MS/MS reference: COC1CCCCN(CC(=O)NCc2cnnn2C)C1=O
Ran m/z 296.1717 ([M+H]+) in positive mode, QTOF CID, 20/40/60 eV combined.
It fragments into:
BIG PEAKS (above 30% of base peak): 184.0972 [C9H14NO3+] / 128.1073 [C7H14NO+] / 156.1021 [C8H14NO2+] / 98.0969 [C6H12N+]
MID-SIZE PEAKS (5-30%): 96.0812 [C6H10N+] / 296.1720 [C13H22N5O3+] / 268.1658 / 95.0610 [C5H7N2+] / 125.0720 [C6H9N2O+]
SMALL PEAKS (below 5%): 68.0500 [C4H6N+] / 236.1500 [C11H18N5O+] / 124.0761 [C7H10NO+] / 144.1024 [C7H14NO2+] / 177.1024 [C10H13N2O+] / 123.0922 [C7H11N2+]
CCS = 167.2
